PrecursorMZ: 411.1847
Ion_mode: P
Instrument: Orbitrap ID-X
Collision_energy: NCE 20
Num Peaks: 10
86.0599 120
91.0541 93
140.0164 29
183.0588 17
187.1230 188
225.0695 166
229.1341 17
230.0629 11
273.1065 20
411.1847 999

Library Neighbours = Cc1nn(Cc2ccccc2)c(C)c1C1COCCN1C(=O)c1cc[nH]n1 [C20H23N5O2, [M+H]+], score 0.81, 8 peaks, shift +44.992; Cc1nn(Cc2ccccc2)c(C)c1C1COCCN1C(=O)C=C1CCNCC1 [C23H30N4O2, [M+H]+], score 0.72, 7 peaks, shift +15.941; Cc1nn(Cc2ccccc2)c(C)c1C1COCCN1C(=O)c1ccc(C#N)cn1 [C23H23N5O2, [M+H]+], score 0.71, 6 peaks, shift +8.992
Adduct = [M+H]+
Neutral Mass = 410.1776
Formula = C22H26N4O2S
Diagnostic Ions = 91.0541 = benzyl/tropylium
Rdbe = 12
Groups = amide, benzene ring, morpholine, pyrazole, thiazole
Smiles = Cc1nn(Cc2ccccc2)c(C)c1C1COCCN1C(=O)CCc1cncs1
